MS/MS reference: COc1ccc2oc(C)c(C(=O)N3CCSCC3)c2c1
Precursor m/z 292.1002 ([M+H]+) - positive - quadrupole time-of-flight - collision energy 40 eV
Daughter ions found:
#m/z|Intensität
118.042|4
133.066|8
146.037|3
161.061|13
174.032|22
189.056|100
CCS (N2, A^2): 166.9
